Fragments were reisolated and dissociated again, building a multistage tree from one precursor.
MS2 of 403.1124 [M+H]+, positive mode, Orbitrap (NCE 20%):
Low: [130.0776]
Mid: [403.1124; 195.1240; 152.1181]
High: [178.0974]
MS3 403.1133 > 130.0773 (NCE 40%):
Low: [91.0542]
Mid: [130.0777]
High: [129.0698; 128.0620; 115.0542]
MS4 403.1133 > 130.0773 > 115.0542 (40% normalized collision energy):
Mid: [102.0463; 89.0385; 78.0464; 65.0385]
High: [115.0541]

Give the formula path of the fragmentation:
C19H24BrN4O+ -(C9H14BrN4O)-> C10H10+ -(CH3)-> C9H7+
{"formula": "C19H23BrN4O", "smiles": "Cc1cnn(C2CCN(C(=O)NCC3(c4cccc(Br)c4)CC3)C2)c1"}
